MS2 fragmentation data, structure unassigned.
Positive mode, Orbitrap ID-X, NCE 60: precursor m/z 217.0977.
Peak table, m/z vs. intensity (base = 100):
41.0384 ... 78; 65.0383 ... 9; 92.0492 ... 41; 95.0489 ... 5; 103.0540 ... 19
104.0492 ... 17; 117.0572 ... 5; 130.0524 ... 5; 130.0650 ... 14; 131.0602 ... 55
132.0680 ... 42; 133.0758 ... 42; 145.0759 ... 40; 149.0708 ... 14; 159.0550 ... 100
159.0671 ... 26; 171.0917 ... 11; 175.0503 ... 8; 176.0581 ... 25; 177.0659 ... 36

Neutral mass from [M+H]+: 217.0977 - 1.0073 = 216.0904 Da.
Candidate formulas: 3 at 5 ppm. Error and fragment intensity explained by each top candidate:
C7H15F3N2S -1.8 ppm, 25%
C12H12N2O2 +2.5 ppm, 100%
C9H13FN2O3 -2.8 ppm, 23%
Anyone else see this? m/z 159.0550 fits C9H7N2O+ from C12H12N2O2 but nothing from C7H15F3N2S.
Fragments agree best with C12H12N2O2, which has 8 rings plus double bonds and a +2.5 ppm error.
Main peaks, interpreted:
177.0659 C9H9N2O2+, loss of C3H4
176.0581 C9H8N2O2+, loss of C3H5
159.0550 C9H7N2O+, loss of C3H6O
149.0708 C8H9N2O+, loss of C4H4O
145.0759 C9H9N2+, loss of C3H4O2
133.0758 C8H9N2+, loss of C4H4O2
132.0680 C8H8N2+, loss of C4H5O2
131.0602 C8H7N2+, loss of C4H6O2
41.0384 C3H5+, loss of C9H8N2O2
Parts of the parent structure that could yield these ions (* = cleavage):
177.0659 *n1c(C)nc2cc(C(=O)O)ccc21
176.0581 *n1c(C)nc2cc(C(=O)O)ccc21
159.0550 *C(=O)c1ccc2c(c1)nc(C)n2*
133.0758 *c1ccc2c(c1)nc(C)n2*
Hence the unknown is Cc1nc2cc(C(=O)O)ccc2n1C1CC1, corresponding to C12H12N2O2.
